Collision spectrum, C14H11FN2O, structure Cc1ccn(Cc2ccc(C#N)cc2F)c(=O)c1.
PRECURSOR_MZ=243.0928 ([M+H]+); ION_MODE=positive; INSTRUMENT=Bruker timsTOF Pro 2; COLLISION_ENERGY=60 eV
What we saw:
strong (>30%): 107.030 [C7H4F+] 134.041 [C8H5FN+]
medium (5-30%): 81.014 83.030 108.027
weak (<5%): 88.019 114.035
